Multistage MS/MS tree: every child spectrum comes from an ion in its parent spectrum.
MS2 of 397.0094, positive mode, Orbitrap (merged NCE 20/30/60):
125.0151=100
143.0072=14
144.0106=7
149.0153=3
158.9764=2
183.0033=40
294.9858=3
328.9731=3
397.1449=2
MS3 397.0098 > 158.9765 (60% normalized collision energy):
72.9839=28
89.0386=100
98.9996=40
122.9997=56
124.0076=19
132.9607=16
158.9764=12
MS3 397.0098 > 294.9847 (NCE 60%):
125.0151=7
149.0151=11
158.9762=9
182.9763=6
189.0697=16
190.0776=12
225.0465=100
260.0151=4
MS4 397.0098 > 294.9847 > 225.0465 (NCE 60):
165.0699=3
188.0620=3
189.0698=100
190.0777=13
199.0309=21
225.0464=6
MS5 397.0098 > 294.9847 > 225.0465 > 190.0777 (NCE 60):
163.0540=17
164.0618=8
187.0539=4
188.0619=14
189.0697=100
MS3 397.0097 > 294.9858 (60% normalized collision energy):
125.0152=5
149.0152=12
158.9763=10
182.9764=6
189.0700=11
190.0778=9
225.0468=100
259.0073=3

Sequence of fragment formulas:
C18H16Cl3N2S+ -(C11H11ClN2S)-> C7H5Cl2+
- Ion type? [M+H]+
- Which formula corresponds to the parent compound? C18H15Cl3N2S
- What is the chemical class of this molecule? Benzene and substituted derivatives / Halobenzenes
- Can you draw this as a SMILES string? Clc1ccc(CSC(Cn2ccnc2)c2ccc(Cl)cc2Cl)cc1
- Exam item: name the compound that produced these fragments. sulconazole
